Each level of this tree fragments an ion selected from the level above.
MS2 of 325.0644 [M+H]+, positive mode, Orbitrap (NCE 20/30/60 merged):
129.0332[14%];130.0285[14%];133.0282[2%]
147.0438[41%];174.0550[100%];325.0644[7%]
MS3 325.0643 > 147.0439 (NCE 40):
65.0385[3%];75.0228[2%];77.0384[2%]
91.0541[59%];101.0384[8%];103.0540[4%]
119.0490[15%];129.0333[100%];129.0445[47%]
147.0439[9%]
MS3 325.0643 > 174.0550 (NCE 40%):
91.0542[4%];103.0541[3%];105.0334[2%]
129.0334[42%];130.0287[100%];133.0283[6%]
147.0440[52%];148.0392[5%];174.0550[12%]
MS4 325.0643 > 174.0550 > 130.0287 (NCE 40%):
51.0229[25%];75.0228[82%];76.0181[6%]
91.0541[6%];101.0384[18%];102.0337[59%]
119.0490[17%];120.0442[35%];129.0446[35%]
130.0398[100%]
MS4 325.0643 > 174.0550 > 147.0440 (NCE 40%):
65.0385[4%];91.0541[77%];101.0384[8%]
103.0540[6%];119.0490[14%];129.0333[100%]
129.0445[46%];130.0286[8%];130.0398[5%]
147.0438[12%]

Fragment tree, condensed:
C17H13N2O3S+ -(C7H5NOS)-> C10H8NO2+ -(C2H4O)-> C8H4NO+
C17H13N2O3S+ -(C7H5NOS)-> C10H8NO2+ -(CHN)-> C9H7O2+
formula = C17H12N2O3S
smiles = O=C1c2ccccc2C(=O)N1CCSc1nc2ccccc2o1
